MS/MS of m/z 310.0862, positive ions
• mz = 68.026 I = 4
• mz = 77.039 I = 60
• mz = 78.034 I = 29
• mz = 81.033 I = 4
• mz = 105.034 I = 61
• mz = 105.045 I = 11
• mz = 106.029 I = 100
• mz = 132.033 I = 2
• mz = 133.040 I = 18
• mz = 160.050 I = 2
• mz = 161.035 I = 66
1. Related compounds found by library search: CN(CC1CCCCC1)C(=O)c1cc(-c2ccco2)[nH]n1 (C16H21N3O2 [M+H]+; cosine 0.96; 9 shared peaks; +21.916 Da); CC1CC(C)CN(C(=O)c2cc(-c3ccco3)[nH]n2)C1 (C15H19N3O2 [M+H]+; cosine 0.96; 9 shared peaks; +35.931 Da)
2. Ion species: [M+H]+
3. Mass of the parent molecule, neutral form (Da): 309.0783
4. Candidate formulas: C12H13FN5O2P (-0.5 ppm), C11H9F2N7O2 (+1.1 ppm), C13H15N3O4S (+1.9 ppm), C10H14ClF2N5O2 (-4.8 ppm), C9H8F5N7 (+9.0 ppm); 56 CHNOPSFCl formulas within 10 ppm
5. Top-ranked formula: C13H15N3O4S
6. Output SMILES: O=C(NCC1CCS(=O)(=O)C1)c1cc(-c2ccco2)[nH]n1
7. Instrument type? Bruker timsTOF Pro 2
8. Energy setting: 60 eV
9. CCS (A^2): 169.6
